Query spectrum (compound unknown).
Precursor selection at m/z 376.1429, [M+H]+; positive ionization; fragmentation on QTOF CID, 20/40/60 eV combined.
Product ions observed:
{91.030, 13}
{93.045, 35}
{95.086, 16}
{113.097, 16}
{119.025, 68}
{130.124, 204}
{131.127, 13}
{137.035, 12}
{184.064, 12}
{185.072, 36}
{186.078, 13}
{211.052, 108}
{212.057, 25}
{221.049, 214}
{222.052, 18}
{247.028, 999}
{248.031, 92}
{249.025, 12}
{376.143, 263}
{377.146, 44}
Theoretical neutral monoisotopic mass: 375.1350. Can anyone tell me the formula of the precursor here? C19H23ClN3O3+. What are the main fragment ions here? 247.028 C12H8ClN2O2+; 221.049 C11H10ClN2O+; 130.124 C7H16NO+. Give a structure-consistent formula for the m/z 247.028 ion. C12H8ClN2O2+. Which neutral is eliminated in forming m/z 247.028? C7H15NO. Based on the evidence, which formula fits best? C19H22ClN3O3. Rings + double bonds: 10. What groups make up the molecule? alcohol; urea; benzene ring; pyridine; pyrrolidine; aryl chloride. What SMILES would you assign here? CCC1(CO)CCCN1C(=O)Nc1ccnc(Oc2ccccc2Cl)c1. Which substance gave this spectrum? N-[2-(2-chlorophenoxy)pyridin-4-yl]-2-ethyl-2-(hydroxymethyl)pyrrolidine-1-carboxamide.
